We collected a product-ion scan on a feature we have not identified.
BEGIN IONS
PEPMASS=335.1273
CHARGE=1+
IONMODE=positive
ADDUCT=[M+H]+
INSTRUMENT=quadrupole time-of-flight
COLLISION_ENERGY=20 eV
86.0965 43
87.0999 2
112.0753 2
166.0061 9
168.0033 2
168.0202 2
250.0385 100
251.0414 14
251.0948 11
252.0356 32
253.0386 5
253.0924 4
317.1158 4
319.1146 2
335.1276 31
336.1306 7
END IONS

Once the [M+H]+ adduct is accounted for, M = 335.1273 - 1.0073 = 334.1200 Da.
Within 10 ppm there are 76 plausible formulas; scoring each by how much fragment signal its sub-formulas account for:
C11H16F2N6O4 -0.3 ppm, 74%
C16H19ClN4O2 +1.1 ppm, 71%
C12H20FN4O4P -1.8 ppm, 74%
C12H17F3N6S +3.8 ppm, 73%
On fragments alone C16H19ClN4O2 and C11H16F2N6O4 are a draw. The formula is C16H19ClN4O2 (+1.1 ppm, RDBE 9).
Assigned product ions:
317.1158 C16H18ClN4O+, loss of water (H2O)
251.0948 C13H16ClN2O+, loss of C3H4N2O
250.0385 C11H9ClN3O2+, loss of piperidine (C5H11N)
166.0061 C8H5ClNO+, loss of C8H15N3O
86.0965 C5H12N+, loss of C11H8ClN3O2
Each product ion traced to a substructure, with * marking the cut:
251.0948 *CNc1cc(Cl)ccc1C(=O)N1CCCCC1
250.0385 *C(=O)c1ccc(Cl)cc1NCc1nc(C)no1
166.0061 *CNc1cc(Cl)ccc1C(*)=O
86.0965 *N1CCCCC1
Formula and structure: C16H19ClN4O2; Cc1noc(CNc2cc(Cl)ccc2C(=O)N2CCCCC2)n1
